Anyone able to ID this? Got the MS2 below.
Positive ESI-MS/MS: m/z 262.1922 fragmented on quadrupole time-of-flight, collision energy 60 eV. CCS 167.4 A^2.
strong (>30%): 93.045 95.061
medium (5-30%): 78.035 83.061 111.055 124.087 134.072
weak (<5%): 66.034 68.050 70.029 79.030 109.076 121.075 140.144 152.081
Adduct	[M+H]+
Formula	C15H23N3O
Smiles	Cc1nccc(C(=O)N(C)C2CCCCCCC2)n1
